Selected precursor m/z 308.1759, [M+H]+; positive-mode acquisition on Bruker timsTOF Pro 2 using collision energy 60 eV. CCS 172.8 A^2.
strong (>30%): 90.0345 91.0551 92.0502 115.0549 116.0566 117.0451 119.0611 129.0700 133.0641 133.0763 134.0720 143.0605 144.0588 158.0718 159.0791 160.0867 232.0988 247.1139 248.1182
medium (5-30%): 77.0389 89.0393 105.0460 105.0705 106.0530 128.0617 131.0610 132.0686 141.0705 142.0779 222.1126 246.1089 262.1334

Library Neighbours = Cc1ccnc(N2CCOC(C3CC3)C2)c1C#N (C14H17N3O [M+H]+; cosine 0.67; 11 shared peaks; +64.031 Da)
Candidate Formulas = C19H21N3O (+0.5 ppm), C11H22F5N3O (+1.0 ppm), C9H19F2N9O (+1.8 ppm), C13H23F2N3O3 (-6.9 ppm), C11H22FN5O4 (+9.9 ppm); 17 CHNOPSFCl formulas within 10 ppm
Formula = C19H21N3O
Precursor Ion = C19H22N3O+
Rdbe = 11
Smiles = Cc1ccc(C2CN(c3nc(C)ccc3C#N)CCO2)c(C)c1
